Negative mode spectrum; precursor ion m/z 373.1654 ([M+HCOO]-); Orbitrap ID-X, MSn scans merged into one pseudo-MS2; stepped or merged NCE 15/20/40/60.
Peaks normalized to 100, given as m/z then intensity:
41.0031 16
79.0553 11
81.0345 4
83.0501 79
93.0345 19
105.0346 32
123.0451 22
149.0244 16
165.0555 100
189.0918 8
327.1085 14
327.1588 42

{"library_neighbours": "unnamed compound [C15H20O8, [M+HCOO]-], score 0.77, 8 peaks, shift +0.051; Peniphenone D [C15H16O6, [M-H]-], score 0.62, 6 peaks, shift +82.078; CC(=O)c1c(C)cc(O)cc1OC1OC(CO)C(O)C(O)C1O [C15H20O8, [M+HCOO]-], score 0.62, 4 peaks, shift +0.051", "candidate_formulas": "C8H25ClN10S (-0.3 ppm), C20H24O4 (-0.8 ppm), C12H28N2O6S (+1.2 ppm), C15H27F3O2S (-3.6 ppm); 22 CHNOPSFCl formulas within 5 ppm", "formula": "C20H24O4", "precursor_ion": "C21H25O6-", "fragments": "327.1588 C20H23O4-; 105.0346 C7H5O-; 93.0345 C6H5O-; 83.0501 C5H7O-; 41.0031 C2HO-", "neutral_losses": "CH2O2 (formic acid from the adduct) to 327.1588", "rdbe": "9", "class": "Linear diarylheptanoids", "groups": "ketone, phenol, methoxy, benzene ring", "smiles": "COC(CCc1ccc(O)cc1)CC(=O)CCc1ccc(O)cc1"}
